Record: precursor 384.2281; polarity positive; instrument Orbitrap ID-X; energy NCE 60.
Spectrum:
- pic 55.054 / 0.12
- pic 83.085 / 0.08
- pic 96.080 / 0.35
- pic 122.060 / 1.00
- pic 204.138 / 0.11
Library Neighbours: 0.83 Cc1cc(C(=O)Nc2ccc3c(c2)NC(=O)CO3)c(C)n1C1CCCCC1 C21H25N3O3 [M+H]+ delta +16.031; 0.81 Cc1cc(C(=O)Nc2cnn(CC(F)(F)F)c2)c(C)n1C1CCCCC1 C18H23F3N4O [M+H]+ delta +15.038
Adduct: [M+H]+
Formula: C22H29N3O3
Smiles: COc1cc(NC(=O)c2cc(C)n(C3CCCCC3)c2C)ccc1NC(C)=O
